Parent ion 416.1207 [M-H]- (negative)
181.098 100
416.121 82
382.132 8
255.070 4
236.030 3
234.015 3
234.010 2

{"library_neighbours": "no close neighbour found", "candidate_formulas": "C21H24ClN3O2S (+0.5 ppm), C17H24ClN3O7 (-5.5 ppm), C15H29Cl2N3O4S (+5.7 ppm), C17H28N3O3PS2 (-7.2 ppm); 177 CHNOPSFCl formulas within 10 ppm", "formula": "C21H24ClN3O2S", "fragments": "236.030 C12H11ClNS-, 181.098 C9H13N2O2-", "smiles": "C#CCN(CC1CCCO1)C(=O)NC(C)c1sc(-c2ccc(Cl)cc2)nc1C", "instrument": "Bruker timsTOF Pro 2", "collision_energy": "20 eV", "ccs": "207.3"}
